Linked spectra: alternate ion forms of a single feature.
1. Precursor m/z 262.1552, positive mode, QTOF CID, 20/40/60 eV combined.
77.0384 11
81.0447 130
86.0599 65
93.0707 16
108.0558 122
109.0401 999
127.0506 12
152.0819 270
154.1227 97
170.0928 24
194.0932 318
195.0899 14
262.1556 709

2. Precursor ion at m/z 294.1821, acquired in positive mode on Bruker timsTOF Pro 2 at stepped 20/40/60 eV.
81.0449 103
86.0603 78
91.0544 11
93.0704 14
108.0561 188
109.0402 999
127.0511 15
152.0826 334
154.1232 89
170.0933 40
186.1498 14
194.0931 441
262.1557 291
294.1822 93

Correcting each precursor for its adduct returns 293.1741 from 262.1552 as [M+H-CH3OH]+; 293.1748 from 294.1821 as [M+H]+.
Q: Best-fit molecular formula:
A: C15H23N3O3
Q: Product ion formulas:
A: from the [M+H-CH3OH]+ precursor, 194.0932 C9H12N3O2+, 152.0819 C7H10N3O+, 109.0401 C5H5N2O+, 108.0558 C5H6N3+, 81.0447 C4H5N2+
Q: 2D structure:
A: C1(C2CCCC2OC)COCCN1C(=O)c1c[nH]c(C)n1
